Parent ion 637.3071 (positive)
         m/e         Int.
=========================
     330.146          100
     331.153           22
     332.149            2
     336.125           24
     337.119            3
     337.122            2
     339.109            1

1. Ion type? [2M+Na]+
2. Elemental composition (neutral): C17H22FNO3
3. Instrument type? Bruker timsTOF Pro 2
4. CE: 20 eV
5. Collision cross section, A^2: 244.8
